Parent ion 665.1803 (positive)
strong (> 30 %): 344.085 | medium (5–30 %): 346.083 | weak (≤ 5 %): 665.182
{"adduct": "[2M+Na]+", "neutral_mass": "321.0947", "formula": "C15H16FN3O2S", "instrument": "Bruker timsTOF Pro 2", "collision_energy": "20 eV", "ccs": "234.3"}
